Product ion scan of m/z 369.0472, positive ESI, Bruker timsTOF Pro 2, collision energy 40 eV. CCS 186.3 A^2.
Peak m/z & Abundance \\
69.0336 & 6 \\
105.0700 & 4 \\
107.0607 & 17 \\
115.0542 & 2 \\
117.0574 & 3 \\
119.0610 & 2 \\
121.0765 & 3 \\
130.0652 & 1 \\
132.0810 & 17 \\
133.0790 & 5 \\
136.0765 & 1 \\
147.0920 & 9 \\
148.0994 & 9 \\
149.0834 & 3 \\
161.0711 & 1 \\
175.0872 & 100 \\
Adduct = [M+H]+
Formula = C16H14ClFN2O3S
Name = 3-chloro-4-fluoro-N-[4-(2-oxopyrrolidin-1-yl)phenyl]benzene-1-sulfonamide
Smiles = O=C1CCCN1c1ccc(NS(=O)(=O)c2ccc(F)c(Cl)c2)cc1
